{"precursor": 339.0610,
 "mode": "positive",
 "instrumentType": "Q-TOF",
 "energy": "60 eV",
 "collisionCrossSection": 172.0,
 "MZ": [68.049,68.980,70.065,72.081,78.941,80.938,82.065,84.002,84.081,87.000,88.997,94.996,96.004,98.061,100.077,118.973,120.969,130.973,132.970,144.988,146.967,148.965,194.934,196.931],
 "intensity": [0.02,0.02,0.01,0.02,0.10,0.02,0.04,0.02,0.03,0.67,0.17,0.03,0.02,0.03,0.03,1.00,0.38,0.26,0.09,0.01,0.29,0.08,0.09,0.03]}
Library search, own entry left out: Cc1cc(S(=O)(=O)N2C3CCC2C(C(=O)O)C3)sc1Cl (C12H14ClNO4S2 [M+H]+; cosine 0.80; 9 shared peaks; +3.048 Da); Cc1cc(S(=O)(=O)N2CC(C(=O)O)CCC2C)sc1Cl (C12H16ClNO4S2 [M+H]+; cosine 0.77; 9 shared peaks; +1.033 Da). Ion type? [M+H]+. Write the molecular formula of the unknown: C12H19ClN2O3S2. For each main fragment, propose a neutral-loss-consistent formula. 194.934 C5H4ClO2S2+; 84.081 C5H10N+; 82.065 C5H8N+. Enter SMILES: Cc1cc(S(=O)(=O)N2CCOC(CN(C)C)C2)sc1Cl.
